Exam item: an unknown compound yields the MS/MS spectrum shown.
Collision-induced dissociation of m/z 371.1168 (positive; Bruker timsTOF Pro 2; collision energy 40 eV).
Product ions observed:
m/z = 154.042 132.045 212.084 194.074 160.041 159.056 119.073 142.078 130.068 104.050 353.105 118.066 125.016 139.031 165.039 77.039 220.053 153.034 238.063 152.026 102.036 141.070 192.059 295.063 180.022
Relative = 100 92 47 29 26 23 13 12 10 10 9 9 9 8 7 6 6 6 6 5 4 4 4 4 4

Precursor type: [M+H]+. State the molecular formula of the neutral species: C20H19ClN2O3. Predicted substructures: amide, benzene ring, morpholine, aryl chloride. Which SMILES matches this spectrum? CC1COC(c2cccc(Cl)c2)CN1C(=O)Cc1noc2ccccc12.
